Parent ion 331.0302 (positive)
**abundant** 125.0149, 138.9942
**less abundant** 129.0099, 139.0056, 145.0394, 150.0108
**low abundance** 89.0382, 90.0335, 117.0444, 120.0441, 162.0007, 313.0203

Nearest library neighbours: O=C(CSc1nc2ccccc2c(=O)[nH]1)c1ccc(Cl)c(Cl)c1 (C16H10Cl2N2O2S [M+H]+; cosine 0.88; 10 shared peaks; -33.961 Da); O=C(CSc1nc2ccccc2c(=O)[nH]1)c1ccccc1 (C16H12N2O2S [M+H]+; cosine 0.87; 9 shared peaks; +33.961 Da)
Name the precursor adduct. [M+H]+
What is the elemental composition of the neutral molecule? C16H11ClN2O2S
Which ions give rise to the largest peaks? 162.0007 C8H4NOS+, 145.0394 C8H5N2O+, 138.9942 C7H4ClO+, 125.0149 C7H6Cl+, 117.0444 C7H5N2+, 89.0382 C7H5+
Diagnostic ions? 125.0149 = chlorobenzyl
Identify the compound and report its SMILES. O=C(CSc1nc(=O)c2ccccc2[nH]1)c1ccc(Cl)cc1
MS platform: Orbitrap ID-X
CE: NCE 60
